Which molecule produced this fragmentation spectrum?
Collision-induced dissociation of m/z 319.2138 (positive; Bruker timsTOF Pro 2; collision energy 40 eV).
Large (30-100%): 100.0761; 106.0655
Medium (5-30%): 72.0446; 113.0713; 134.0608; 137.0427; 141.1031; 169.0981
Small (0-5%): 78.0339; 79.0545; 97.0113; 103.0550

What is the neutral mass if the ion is [M+H]+? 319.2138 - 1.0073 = 318.2065 Da.
Candidates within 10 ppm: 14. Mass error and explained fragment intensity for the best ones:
C10H26N10S +0.8 ppm, 57%
C17H26N4O2 +3.0 ppm, 92%
C10H23FN10O +7.8 ppm, 74%
With C17H26N4O2, the peak at m/z 169.0981 becomes C8H13N2O2+; with C10H23FN10O it stays unassigned.
Assigned: C17H26N4O2; ppm error +3.0; rings + double bonds 7.
My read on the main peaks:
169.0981 C8H13N2O2+, loss of C9H14N2
141.1031 C7H13N2O+, loss of C10H14N2O
134.0608 C8H8NO+, loss of C9H19N3O
113.0713 C5H9N2O+, loss of C12H18N2O
106.0655 C7H8N+, loss of C10H19N3O2
100.0761 C5H10NO+, loss of C12H17N3O
78.0339 C5H4N+, loss of C12H23N3O2
72.0446 C3H6NO+, loss of C14H21N3O
Assign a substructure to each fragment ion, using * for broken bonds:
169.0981 *C(=O)N1CCN(C(=O)C(*)C)CC1
134.0608 *C(=O)C(C)c1cccnc1
106.0655 *C(C)c1cccnc1
100.0761 *C(=O)N(CC)CC
Spectrum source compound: CCN(CC)C(=O)N1CCN(C(=O)C(C)c2cccnc2)CC1, C17H26N4O2.
